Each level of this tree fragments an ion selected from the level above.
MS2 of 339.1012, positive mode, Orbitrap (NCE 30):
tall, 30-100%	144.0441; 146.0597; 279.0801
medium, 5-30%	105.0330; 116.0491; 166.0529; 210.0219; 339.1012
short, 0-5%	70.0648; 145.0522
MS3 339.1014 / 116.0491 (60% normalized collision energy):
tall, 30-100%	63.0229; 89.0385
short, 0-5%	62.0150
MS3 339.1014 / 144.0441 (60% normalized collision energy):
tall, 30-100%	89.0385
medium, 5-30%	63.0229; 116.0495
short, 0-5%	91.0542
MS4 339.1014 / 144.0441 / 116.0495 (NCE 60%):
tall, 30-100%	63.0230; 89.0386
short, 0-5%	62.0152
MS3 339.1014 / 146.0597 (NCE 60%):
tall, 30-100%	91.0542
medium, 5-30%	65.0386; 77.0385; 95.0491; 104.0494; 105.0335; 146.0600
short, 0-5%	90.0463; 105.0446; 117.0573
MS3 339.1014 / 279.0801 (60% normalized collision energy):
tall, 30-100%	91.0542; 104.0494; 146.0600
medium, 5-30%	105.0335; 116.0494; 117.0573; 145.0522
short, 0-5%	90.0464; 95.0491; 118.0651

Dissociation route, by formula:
C15H19N2O5S+, minus C7H13NO5S gives C8H6N+
C15H19N2O5S+, minus C6H13NO4S gives C9H6NO+, minus CO gives C8H6N+
C15H19N2O5S+, minus C6H11NO4S gives C9H8NO+
C15H19N2O5S+, minus C2H4O2 gives C13H15N2O3S+
Question: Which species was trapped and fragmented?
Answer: [M+H]+
Question: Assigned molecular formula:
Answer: C15H18N2O5S
Question: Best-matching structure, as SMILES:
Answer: COC(=O)C(NS(=O)(=O)c1cnc(-c2ccccc2)o1)C(C)C
